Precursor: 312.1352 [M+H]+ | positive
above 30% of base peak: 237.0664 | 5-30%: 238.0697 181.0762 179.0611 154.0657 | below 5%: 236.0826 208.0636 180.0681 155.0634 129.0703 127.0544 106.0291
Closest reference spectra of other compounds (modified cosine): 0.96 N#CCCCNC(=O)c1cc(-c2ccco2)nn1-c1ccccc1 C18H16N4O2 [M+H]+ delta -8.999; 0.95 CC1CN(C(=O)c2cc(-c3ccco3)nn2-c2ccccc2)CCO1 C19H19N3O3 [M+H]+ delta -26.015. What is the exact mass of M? 311.1270. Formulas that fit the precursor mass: C11H23Cl2N5O (-0.1 ppm), C17H17N3O3 (+3.0 ppm), C9H22ClN7OS (-5.1 ppm); 36 CHNOPSFCl formulas within 10 ppm. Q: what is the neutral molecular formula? C17H17N3O3. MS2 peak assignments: 237.0664 C14H9N2O2+, 236.0826 C14H10N3O+, 181.0762 C12H9N2+, 180.0681 C12H8N2+, 179.0611 C12H7N2+. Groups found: amide; alcohol; benzene ring; furan; pyrazole. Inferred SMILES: CC(CO)NC(=O)c1cc(-c2ccco2)nn1-c1ccccc1. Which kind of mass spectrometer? Bruker timsTOF Pro 2. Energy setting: 40 eV. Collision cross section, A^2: 177.1.
